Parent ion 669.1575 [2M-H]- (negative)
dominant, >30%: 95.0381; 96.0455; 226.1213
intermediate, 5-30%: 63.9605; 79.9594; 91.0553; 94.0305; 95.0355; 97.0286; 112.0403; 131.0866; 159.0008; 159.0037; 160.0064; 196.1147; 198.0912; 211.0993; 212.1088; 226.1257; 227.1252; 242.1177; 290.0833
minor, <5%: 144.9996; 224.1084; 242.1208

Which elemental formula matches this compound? C16H17NO5S. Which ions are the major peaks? 160.0064 C5H6NO3S-, 131.0866 C10H11-, 97.0286 C5H5O2-, 79.9594 O3S-, 63.9605 O2S-. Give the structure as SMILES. Cc1ccccc1C1(NS(=O)(=O)c2cc(C)c(C(=O)O)o2)CC1. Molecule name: 3-methyl-5-{[1-(2-methylphenyl)cyclopropyl]sulfamoyl}furan-2-carboxylic acid. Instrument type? Bruker timsTOF Pro 2. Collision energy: 60 eV. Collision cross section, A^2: 239.7.
